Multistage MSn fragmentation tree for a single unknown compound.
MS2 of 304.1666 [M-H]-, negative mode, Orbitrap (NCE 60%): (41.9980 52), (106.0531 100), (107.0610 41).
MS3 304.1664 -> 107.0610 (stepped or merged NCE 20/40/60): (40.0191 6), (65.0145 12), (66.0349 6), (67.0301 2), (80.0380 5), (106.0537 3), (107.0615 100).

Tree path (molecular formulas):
C16H22N3O3- -(C10H15NO3)-> C6H7N2-
formula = C16H23N3O3
smiles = CCn1cc(C(=O)N2CCCCC2CC(=O)O)c(C2CC2)n1
